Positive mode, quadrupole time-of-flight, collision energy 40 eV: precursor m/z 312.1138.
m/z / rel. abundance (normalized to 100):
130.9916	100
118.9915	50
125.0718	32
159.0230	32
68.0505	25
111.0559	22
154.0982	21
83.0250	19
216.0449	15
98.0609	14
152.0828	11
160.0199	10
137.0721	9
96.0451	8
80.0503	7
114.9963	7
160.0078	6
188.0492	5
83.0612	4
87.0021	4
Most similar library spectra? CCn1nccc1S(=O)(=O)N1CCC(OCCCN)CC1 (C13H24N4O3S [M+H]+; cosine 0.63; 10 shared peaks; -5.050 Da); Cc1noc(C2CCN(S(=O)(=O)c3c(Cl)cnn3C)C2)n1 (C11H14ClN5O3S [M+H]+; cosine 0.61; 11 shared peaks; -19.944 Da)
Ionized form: [M+H]+
Neutral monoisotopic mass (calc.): 311.1052
Write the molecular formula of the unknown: C12H17N5O3S
Peak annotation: 159.0230 C5H7N2O2S+; 130.9916 C3H3N2O2S+; 125.0718 C6H9N2O+
Seeing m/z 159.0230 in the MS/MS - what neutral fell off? C7H11N3O
Index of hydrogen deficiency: 7
Molecular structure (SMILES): CCn1nccc1S(=O)(=O)N1CCC(c2nc(C)no2)C1
